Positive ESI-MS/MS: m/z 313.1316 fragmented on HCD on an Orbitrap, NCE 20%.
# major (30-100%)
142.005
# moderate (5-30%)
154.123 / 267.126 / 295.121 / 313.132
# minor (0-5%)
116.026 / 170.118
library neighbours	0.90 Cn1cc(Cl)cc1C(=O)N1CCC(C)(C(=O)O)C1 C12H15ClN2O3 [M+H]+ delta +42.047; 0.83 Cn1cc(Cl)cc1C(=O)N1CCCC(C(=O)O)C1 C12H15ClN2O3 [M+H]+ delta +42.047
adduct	[M+H]+
formula	C15H21ClN2O3
smiles	O=C(O)C(C)(C)C1CCCN(C(=O)c2cc(Cl)cn2C)C1
